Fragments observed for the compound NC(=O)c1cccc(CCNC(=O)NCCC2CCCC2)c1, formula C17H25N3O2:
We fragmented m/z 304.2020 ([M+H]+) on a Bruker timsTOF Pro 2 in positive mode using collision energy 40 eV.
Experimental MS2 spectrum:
LARGE: 103.0548 [C8H7+],105.0705 [C8H9+],112.1126 [C7H14N+],114.1279 [C7H16N+],131.0495 [C9H7O+],148.0765 [C9H10NO+],174.0559 [C10H8NO2+]
MEDIUM: 91.0548 [C7H7+],95.0859 [C7H11+],97.1017 [C7H13+],118.0653 [C8H8N+],120.0820 [C8H10N+],130.0653 [C9H8N+],133.0659 [C9H9O+],146.0603 [C9H8NO+]
SMALL: 77.0395 [C6H5+]
CCS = 171.9
